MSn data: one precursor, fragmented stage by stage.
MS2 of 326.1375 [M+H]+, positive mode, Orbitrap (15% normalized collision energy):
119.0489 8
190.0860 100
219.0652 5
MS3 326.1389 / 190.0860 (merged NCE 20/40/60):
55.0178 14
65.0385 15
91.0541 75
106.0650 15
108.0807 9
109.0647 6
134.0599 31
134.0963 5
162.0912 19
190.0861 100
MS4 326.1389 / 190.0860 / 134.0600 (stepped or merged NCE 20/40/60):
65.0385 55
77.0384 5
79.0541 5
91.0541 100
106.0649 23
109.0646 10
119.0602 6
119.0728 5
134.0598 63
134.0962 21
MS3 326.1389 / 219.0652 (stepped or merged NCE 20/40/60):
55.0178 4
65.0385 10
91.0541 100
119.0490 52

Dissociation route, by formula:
C19H20NO4+, minus C8H8O2 gives C11H12NO2+, minus C3H4O gives C8H8NO+
C19H20NO4+, minus C7H9N gives C12H11O4+
Question: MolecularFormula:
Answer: C19H19NO4
Question: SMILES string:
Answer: O=C(CCC(=O)Nc1ccccc1C)OCC(=O)c1ccccc1
Question: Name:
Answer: 2-oxo-2-phenylethyl 4-oxo-4-(2-toluidino)butanoate
